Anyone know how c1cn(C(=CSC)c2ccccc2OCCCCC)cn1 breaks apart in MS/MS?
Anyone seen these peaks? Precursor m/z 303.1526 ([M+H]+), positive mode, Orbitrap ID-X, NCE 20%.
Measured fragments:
+++ [> 30 %]: 303.1521 [C17H23N2OS+]	165.0366 [C9H9OS+]	69.0445 [C3H5N2+]
++ [5–30 %]: 187.1114 [C13H15O+]	137.0417 [C8H9S+]	71.0853 [C5H11+]	61.0105
